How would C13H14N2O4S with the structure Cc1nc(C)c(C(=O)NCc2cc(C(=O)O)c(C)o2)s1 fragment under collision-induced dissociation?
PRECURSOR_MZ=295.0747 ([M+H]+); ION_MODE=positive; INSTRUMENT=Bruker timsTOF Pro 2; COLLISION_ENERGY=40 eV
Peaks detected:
major [above 30% of base peak] at m/z 114.0378 [C5H8NS+]; 121.0291 [C7H5O2+]; 139.0394 [C7H7O3+]; 140.0169 [C6H6NOS+]; 157.0435 [C6H9N2OS+].
moderate [5-30%] at m/z 73.0114; 79.0186 [C5H3O+]; 112.0222 [C5H6NS+].
minor [below 5%] at m/z 70.9956; 93.0343 [C6H5O+]; 113.0304 [C5H7NS+]; 169.0440 [C7H9N2OS+].
